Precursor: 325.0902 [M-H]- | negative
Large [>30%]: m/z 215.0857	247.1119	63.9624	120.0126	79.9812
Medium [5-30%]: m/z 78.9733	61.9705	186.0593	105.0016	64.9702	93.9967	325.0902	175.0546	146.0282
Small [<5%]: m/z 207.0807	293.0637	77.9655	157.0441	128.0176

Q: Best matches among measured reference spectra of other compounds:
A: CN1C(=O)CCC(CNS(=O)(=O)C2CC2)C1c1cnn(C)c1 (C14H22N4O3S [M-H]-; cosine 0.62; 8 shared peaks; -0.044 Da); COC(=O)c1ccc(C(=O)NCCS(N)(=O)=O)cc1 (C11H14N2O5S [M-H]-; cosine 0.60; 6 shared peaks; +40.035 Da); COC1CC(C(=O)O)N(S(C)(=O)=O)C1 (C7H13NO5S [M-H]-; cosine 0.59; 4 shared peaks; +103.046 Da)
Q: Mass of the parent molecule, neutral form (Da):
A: 326.0970
Q: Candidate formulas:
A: C13H17F3O6 (-0.8 ppm), C7H18F4N6S2 (+1.3 ppm), C11H22N2O5S2 (+1.4 ppm), C8H18ClF3N4O4 (+1.9 ppm); 36 CHNOPSFCl formulas within 5 ppm
Q: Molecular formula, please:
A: C11H22N2O5S2
Q: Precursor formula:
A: C11H21N2O5S2-
Q: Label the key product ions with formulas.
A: 247.1119 C10H19N2O3S-, 215.0857 C9H15N2O2S-, 186.0593 C8H12NO2S-, 120.0126 C3H6NO2S-, 79.9812 H2NO2S-, 78.9733 HNO2S-, 63.9624 O2S-, 61.9705 NOS-
Q: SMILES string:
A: O=S(C)(=O)N1CCC(CNS(=O)(=O)C2CC2)(OC)CC1
Q: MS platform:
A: Orbitrap ID-X, MSn scans merged into one pseudo-MS2
Q: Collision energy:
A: stepped or merged NCE 20/40/45/60
